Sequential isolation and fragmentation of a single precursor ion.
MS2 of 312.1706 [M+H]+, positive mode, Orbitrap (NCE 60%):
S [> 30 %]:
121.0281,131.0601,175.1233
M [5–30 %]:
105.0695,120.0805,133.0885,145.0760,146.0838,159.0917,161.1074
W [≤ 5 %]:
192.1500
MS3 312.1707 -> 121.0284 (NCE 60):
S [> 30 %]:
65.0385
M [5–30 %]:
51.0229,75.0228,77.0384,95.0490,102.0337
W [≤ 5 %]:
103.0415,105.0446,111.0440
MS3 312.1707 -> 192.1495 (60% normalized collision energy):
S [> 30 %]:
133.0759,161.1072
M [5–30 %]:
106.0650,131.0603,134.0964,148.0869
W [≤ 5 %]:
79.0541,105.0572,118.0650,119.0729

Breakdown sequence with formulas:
C18H22N3O2+ -(C11H17N3)-> C7H5O2+
C18H22N3O2+ -(C7H4O2)-> C11H18N3+
State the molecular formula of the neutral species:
C18H21N3O2
Deduced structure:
CCN(CC)c1ccc(C=NNC(=O)c2ccc(O)cc2)cc1
